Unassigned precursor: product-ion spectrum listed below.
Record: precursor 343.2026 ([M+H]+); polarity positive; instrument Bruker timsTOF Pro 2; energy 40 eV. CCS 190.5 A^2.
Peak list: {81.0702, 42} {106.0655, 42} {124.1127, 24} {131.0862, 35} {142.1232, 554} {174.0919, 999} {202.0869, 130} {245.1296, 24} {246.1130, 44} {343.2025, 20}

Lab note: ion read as [M+H]+, so M = 343.2026 - 1.0073 = 342.1953 Da.
Entry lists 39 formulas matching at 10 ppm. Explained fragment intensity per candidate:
C13H26N8OS +0.9 ppm, 91%
C20H26N2O3 +2.9 ppm, 100%
C10H24F2N8O3 +4.0 ppm, 95%
C14H27N6O2P +5.9 ppm, 89%
C13H23FN8O2 +7.4 ppm, 91%
Note: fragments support C20H26N2O3 best. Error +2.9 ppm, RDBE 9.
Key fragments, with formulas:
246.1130 C14H16NO3+, loss of C6H11N
202.0869 C12H12NO2+, loss of C8H15NO
174.0919 C11H12NO+, loss of C9H15NO2
142.1232 C8H16NO+, loss of C12H11NO2
106.0655 C7H8N+, loss of C13H19NO3
What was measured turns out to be O=C1CCCN1c1ccc(CC(=O)N2CCOC3CCCCC32)cc1, i.e. C20H26N2O3.
